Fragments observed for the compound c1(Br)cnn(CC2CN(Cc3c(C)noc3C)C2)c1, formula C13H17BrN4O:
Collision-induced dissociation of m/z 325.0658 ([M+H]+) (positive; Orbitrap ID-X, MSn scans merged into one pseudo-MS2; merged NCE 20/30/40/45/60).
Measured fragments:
strong (>30%): 325.066 [C13H18BrN4O+] 68.049 [C4H6N+] 110.060 [C6H8NO+]
medium (5-30%): 43.018 216.013 [C7H11BrN3+] 53.026 [C3H3N+] 42.034 [C2H4N+]
weak (<5%): 52.018 [C3H2N+] 201.002 [C7H10BrN2+]
